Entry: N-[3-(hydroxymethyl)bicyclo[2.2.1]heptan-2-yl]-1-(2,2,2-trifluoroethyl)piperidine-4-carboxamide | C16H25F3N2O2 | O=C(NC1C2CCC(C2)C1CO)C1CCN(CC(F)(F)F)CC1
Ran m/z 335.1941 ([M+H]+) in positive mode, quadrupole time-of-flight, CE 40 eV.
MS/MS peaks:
77.039,2% / 79.055,14% / 81.071,3% / 107.086,8% / 112.037,3% / 112.076,4% / 124.113,3% / 138.053,4% / 166.048,2% / 166.085,54% / 176.069,11% / 193.095,3% / 194.080,100% / 317.185,5% / 335.195,3%
